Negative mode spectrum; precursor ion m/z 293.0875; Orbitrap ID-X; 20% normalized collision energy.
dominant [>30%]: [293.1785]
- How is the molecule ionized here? [M+Cl]-
- Provide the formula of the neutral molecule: C12H16F2N2O2
